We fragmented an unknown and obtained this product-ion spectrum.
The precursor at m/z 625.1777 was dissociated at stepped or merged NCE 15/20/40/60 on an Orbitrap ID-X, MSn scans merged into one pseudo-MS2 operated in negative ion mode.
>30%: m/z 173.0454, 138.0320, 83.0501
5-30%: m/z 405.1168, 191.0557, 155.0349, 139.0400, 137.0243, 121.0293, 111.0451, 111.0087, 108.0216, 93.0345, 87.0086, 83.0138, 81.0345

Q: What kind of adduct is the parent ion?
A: [M+HCOO]-
Q: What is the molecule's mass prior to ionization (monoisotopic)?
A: 580.1792
Q: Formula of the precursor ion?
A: C28H33O16-
Q: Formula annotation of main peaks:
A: 405.1168 C20H21O9-, 191.0557 C7H11O6-, 173.0454 C7H9O5-, 155.0349 C7H7O4-, 138.0320 C7H6O3-, 93.0345 C6H5O-, 83.0501 C5H7O-, 81.0345 C5H5O-
Q: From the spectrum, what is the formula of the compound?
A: C27H32O14
Q: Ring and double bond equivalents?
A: 12
Q: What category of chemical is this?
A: Carbohydrates and carbohydrate conjugates
Q: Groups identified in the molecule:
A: ester, phenol, alcohol, glycoside, benzene ring
Q: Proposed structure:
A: O=C(OCC1OC(Oc2ccc(O)cc2COC(=O)C2(O)C(O)CCC(O)C2O)C(O)C(O)C1O)c1ccccc1
